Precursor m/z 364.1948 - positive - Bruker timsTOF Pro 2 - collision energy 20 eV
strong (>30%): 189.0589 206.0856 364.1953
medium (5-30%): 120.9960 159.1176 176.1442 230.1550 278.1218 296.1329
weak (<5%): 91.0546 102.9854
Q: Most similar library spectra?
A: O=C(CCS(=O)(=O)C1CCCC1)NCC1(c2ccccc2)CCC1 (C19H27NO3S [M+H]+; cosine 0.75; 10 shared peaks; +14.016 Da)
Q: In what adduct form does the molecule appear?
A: [M+H]+
Q: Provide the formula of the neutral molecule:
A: C20H29NO3S
Q: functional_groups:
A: amide, sulfone, benzene ring
Q: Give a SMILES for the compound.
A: O=C(CCS(=O)(=O)C1CCCC1)NC1CCC(c2ccccc2)CC1
